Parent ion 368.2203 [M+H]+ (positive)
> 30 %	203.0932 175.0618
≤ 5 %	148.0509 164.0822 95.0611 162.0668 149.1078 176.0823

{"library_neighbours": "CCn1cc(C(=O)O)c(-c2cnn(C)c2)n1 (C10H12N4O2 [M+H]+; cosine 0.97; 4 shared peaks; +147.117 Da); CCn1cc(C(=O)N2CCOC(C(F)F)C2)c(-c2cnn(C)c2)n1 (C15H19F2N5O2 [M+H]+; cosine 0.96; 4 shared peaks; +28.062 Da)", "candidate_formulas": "C18H38ClNS2 (-1.1 ppm), C18H30ClN5O (-2.4 ppm), C19H25N7O (+2.6 ppm); 36 CHNOPSFCl formulas within 10 ppm", "formula": "C19H25N7O", "fragments": "203.0932 C10H11N4O+, 175.0618 C8H7N4O+", "smiles": "CCn1cc(C(=O)N2CCC(c3c[nH]nc3C)CC2)c(-c2cnn(C)c2)n1", "instrument": "Bruker timsTOF Pro 2", "collision_energy": "40 eV", "ccs": "196.5"}
